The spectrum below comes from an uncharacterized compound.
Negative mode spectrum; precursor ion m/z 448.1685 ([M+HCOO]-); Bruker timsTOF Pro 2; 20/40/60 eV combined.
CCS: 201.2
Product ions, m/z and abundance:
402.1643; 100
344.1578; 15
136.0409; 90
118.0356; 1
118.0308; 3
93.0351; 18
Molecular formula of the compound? C21H23F2N3O3
Common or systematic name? 4-[({1-[(3,4-difluorophenyl)methyl]piperidin-4-yl}carbamoyl)methoxy]benzamide
Structure, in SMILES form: NC(=O)c1ccc(OCC(=O)NC2CCN(Cc3ccc(F)c(F)c3)CC2)cc1
